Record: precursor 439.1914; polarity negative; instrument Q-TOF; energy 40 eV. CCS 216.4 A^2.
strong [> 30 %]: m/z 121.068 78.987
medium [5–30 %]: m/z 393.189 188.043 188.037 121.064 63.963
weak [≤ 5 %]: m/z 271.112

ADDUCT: [M+HCOO]-
CANDIDATE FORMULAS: C20H30N2O4S (+1.4 ppm), C19H35ClO4S (-3.2 ppm), C11H29F3N8S2 (+5.9 ppm), C17H32Cl2N4O2 (+7.5 ppm); 86 CHNOPSFCl formulas within 10 ppm
FORMULA: C20H30N2O4S
SMILES: Cc1ccc(OC2CCN(C(=O)NCC3(CS(C)(=O)=O)CC3)CC2)cc1C
